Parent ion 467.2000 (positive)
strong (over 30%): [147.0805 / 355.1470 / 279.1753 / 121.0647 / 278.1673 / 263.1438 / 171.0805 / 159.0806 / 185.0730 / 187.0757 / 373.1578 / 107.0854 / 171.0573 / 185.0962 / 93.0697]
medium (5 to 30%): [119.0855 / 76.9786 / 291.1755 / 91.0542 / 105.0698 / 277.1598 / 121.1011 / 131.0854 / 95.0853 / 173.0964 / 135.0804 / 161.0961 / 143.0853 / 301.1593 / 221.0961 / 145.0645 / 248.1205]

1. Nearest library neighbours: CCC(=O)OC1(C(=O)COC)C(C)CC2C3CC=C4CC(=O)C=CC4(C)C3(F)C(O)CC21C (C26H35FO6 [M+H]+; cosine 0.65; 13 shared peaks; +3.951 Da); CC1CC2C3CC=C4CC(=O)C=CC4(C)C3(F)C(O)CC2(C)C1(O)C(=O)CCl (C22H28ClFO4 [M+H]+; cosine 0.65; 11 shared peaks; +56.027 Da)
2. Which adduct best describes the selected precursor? [M+H]+
3. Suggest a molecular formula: C25H32ClFO5
4. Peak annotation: 355.1470 C19H25ClFO3+; 279.1753 C17H24FO2+; 278.1673 C17H23FO2+; 147.0805 C10H11O+; 121.0647 C8H9O+
5. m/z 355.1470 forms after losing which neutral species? C6H8O2
6. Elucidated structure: CCC(=O)OC1(C(=O)CCl)C(C)CC2C3CCC4=CC(=O)C=CC4(C)C3(F)C(O)CC21C
7. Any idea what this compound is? Clobetasol propionate
8. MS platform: Orbitrap ID-X
9. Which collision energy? stepped or merged NCE 15/20/60
